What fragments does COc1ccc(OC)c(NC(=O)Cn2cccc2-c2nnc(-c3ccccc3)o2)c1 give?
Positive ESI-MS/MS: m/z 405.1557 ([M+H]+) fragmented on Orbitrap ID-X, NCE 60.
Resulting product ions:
<peaks>
94.0282(3)
96.0439(2)
104.0490(46)
131.0599(100)
224.0818(30)
</peaks>
